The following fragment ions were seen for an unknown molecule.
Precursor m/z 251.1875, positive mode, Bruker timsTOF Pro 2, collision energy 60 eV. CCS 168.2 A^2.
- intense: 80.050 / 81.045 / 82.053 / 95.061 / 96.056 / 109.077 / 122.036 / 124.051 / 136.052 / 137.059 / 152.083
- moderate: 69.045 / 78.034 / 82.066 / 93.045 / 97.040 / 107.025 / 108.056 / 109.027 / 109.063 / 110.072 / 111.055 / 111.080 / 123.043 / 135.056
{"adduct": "[M+H]+", "neutral_mass": "250.1794", "formula": "C13H22N4O", "smiles": "C=CCC(CC)NC(=O)Nc1cn(C)nc1CC"}
